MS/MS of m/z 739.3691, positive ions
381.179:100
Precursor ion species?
[2M+Na]+
What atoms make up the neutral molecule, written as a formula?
C20H26N2O4
Any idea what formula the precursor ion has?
C40H52N4NaO8+
Instrument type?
Bruker timsTOF Pro 2
Energy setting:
stepped 20/40/60 eV
CCS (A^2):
268.0
